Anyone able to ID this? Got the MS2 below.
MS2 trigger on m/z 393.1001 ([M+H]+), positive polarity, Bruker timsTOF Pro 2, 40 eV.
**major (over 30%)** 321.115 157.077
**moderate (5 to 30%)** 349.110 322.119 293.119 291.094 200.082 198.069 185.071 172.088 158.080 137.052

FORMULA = C20H13FN4O4
SMILES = O=C1CCC2(C(=O)O)N1c1ccccc1-c1nc(=O)c(-c3ccc(F)cc3)nn12
